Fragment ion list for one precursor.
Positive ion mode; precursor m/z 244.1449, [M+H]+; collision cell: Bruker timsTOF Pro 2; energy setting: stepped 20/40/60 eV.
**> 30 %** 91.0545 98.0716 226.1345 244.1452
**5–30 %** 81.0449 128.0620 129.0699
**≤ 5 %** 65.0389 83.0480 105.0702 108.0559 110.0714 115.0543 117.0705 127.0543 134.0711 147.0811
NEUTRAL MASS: 243.1372
PRECURSOR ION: C14H18N3O+
FRAGMENTS: 226.1345 C14H16N3+, 98.0716 C4H8N3+, 91.0545 C7H7+
NEUTRAL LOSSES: H2O (water) to 226.1345
DIAGNOSTIC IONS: 91.0545 = benzyl/tropylium
FORMULA: C14H17N3O
RDBE: 8
GROUPS: amide, benzene ring, pyrazole
SMILES: Cc1cc(NC(=O)CCCc2ccccc2)[nH]n1
